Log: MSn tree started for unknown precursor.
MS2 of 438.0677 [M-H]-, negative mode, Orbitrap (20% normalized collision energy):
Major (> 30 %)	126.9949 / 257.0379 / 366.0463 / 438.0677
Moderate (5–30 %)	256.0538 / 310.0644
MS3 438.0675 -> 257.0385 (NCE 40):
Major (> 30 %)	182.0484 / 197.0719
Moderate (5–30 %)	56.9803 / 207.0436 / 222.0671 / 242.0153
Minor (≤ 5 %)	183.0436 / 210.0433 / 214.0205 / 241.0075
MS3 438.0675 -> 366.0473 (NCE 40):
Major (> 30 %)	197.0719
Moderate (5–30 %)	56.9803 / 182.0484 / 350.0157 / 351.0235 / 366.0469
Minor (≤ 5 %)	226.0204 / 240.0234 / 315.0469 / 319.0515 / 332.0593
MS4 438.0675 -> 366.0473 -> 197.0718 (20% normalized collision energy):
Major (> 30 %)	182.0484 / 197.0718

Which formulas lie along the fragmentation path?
C22H17ClN3O3S- -(C9H8ClNO)-> C13H9N2O2S-
C22H17ClN3O3S- -(C3H4O2)-> C19H13ClN3OS-
{"formula": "C22H18ClN3O3S", "smiles": "CC(Oc1cccc(Cl)c1)C(=O)Nc1ccc2c(c1)Sc1ncccc1C(=O)N2C", "name": "2-(3-chlorophenoxy)-N-(6-methyl-5-oxo-5,6-dihydropyrido[2,3-b][1,5]benzothiazepin-9-yl)propanamide"}
